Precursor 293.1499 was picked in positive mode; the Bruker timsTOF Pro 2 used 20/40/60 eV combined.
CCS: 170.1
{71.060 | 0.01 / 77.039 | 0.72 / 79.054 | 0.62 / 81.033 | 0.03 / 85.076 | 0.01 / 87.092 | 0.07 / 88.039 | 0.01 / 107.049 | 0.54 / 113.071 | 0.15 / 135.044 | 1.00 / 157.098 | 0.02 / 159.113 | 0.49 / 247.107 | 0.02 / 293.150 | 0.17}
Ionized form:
[M+H]+
Which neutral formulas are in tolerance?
C15H26ClFS (-0.5 ppm), C15H20N2O4 (+1.1 ppm), C8H17FN8O3 (+6.4 ppm), C15H23ClF2O (+7.1 ppm); 23 CHNOPSFCl formulas within 10 ppm
Best-fit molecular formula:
C15H20N2O4
Substructures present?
amide, carbamate, piperazine, furan
Identify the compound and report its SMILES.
c1ccoc1C1CC1C(=O)N1CCN(C(=O)OCC)CC1
